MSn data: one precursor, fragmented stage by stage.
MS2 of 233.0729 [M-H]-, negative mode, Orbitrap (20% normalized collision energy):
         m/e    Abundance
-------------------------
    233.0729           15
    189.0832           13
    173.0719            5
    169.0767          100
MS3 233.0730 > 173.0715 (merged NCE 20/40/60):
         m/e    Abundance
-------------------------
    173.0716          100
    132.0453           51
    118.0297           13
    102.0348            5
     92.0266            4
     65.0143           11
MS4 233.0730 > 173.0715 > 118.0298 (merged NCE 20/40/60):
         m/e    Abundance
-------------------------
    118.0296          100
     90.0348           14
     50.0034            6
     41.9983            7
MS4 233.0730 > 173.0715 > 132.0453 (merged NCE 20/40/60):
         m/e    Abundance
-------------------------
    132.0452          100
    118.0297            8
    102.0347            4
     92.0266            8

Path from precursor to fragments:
C12H10FN2O2- -(C2HFO)-> C10H9N2O- -(C3H5N)-> C7H4NO-
C12H10FN2O2- -(C2HFO)-> C10H9N2O- -(C2H3N)-> C8H6NO-
{"formula": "C12H11FN2O2", "smiles": "Cc1cc(C)n(-c2ccc(C(=O)O)cc2F)n1"}
